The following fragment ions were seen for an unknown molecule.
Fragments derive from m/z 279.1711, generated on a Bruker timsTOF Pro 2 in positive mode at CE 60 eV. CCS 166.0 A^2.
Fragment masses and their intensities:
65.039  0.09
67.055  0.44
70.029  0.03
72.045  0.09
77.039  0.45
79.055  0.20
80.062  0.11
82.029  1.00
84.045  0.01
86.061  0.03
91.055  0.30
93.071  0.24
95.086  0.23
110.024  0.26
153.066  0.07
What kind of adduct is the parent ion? [M+H]+. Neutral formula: C15H22N2O3. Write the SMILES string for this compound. COCCN(CC1CC=CCC1)C(=O)c1cc(C)no1.
